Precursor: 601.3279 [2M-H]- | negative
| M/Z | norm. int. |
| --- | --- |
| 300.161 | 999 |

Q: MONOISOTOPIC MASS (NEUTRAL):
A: 301.1678
Q: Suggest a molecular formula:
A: C18H23NO3
Q: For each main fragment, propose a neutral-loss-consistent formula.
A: 300.161 C18H22NO3-
Q: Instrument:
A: Bruker timsTOF Pro 2
Q: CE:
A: 20 eV
Q: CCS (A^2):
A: 250.0
